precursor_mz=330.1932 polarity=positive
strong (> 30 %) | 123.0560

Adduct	[M+H]+
Formula	C17H23N5O2
Groups	amide, piperidine, pyrazole
Smiles	Cc1nn(C)cc1C(=O)N1CCCCC1c1nnc(C2CCC2)o1
Instrument	Bruker timsTOF Pro 2
Collision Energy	60 eV
Ccs	183.1
